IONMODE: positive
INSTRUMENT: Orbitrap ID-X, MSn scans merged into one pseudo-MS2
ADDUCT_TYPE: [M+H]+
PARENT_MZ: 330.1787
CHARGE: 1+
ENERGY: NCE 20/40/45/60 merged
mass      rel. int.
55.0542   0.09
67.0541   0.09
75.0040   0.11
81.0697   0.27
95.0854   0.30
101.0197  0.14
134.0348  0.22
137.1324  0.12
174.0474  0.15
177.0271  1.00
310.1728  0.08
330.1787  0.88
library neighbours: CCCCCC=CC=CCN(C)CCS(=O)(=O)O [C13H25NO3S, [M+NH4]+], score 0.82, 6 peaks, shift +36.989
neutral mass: 329.1715
formula: C16H22F3N3O
precursor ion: C16H23F3N3O+
fragments: 177.0271 C6H4F3N2O+; 95.0854 C7H11+; 81.0697 C6H9+
smiles: Cn1ncc(C(=O)N2CC3(C)CC2CC(C)(C)C3)c1C(F)(F)F
